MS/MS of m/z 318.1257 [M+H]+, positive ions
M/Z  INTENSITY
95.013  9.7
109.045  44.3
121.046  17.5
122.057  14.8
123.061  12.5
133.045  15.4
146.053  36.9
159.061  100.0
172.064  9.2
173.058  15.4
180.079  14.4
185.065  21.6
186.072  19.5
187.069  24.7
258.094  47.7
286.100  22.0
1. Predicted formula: C16H16FN3O3
2. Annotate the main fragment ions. 286.100 C15H13FN3O2+, 146.053 C10H7F+, 133.045 C9H6F+, 121.046 C8H6F+, 109.045 C7H6F+
3. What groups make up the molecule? ester, methoxy, benzene ring, morpholine, aryl fluoride
4. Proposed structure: COC(=O)c1ccc(N2CCOC(c3ccc(F)cc3)C2)nn1
5. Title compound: methyl 6-[2-(4-fluorophenyl)morpholin-4-yl]pyridazine-3-carboxylate
6. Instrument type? Bruker timsTOF Pro 2
7. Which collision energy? 40 eV
8. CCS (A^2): 175.8
